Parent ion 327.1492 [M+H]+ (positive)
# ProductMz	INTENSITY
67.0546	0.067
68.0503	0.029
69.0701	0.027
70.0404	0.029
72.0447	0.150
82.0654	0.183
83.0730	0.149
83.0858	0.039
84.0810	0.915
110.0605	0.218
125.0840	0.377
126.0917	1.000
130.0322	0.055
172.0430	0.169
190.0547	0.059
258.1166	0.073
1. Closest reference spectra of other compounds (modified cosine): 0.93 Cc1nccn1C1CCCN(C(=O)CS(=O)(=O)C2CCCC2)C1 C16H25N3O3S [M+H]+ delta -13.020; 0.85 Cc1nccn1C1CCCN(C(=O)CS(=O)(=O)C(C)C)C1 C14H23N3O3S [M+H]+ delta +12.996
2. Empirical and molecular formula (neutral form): C14H22N4O3S
3. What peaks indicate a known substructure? 84.0810 = tetrahydropyridinium (piperidine type)
4. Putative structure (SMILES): O=C(CS(=O)(=O)C1CCCC1)N1CCCC(n2cncn2)C1
5. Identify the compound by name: 2-(cyclopentanesulfonyl)-1-[3-(1H-1,2,4-triazol-1-yl)piperidin-1-yl]ethan-1-one
6. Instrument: Bruker timsTOF Pro 2
7. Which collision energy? 40 eV
8. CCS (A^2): 170.7
